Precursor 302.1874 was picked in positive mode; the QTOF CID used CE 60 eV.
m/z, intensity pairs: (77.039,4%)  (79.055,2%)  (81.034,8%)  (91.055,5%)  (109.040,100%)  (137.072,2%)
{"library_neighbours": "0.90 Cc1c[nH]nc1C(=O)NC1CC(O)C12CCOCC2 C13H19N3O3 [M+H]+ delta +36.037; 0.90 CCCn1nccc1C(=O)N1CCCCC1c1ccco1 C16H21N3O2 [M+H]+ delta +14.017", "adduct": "[M+H]+", "formula": "C17H23N3O2", "fragments": "109.040 C5H5N2O+; 91.055 C7H7+; 81.034 C5H5O+; 77.039 C6H5+", "smiles": "CCn1nc(C)cc1C(=O)N1CCC(C)CC1c1ccco1"}
